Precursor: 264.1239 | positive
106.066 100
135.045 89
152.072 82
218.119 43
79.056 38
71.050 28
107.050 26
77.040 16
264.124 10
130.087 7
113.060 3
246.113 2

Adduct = [M+H]+
Candidate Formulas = C11H18FNO5 (-1.1 ppm), C14H17NO4 (+3.3 ppm), C12H19F2NOS (+4.1 ppm); 16 CHNOPSFCl formulas within 10 ppm
Formula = C14H17NO4
Smiles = O=C(CC1CCCO1)NC(C(=O)O)c1ccccc1
Instrument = Bruker timsTOF Pro 2
Collision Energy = 20/40/60 eV combined
Ccs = 161.1
